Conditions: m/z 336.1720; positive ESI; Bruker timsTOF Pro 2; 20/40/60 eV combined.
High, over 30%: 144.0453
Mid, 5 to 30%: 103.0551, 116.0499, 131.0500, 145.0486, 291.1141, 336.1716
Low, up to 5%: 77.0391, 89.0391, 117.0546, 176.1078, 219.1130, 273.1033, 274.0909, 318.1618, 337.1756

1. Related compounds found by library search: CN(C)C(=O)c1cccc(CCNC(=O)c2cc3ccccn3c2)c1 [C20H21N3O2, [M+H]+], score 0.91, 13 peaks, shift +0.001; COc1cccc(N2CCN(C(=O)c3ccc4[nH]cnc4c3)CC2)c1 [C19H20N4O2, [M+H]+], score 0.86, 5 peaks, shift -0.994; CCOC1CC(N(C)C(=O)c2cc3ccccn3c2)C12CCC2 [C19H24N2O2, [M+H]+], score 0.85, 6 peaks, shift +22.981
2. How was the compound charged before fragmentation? [M+H]+
3. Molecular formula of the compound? C20H21N3O2
4. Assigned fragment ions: 144.0453 C9H6NO+; 131.0500 C9H7O+; 116.0499 C8H6N+
5. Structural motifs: amide; benzene ring; indole
6. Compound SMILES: CN(C)C(=O)c1cccc(CCNC(=O)c2ccc3cc[nH]c3c2)c1
